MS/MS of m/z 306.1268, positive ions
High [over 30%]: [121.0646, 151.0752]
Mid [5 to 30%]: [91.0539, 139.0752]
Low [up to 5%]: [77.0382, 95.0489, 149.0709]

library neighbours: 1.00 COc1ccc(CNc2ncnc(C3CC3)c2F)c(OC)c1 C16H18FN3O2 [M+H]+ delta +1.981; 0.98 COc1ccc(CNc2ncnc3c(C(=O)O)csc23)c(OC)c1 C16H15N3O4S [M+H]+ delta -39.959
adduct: [M+H]+
formula: C15H19N3O2S
diagnostic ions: 121.0646 = methoxybenzyl; 91.0539 = benzyl/tropylium; 77.0382 = phenyl
smiles: COc1ccc(CNc2nc(SC)ncc2C)c(OC)c1
instrument: Orbitrap ID-X
collision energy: NCE 60
